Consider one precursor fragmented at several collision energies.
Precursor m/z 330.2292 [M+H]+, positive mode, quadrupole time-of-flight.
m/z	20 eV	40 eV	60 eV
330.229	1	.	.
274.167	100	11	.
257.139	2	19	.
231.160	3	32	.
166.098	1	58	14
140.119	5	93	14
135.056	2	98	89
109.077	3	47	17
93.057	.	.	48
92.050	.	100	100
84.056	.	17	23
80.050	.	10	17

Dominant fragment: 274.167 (C14H20N5O+) at low energy, 92.050 (C6H6N+) at high energy.
1. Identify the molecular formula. C18H27N5O
2. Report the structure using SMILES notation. CC(C)(C)c1cc(NC(=O)NCc2cccnc2)n(C(C)(C)C)n1
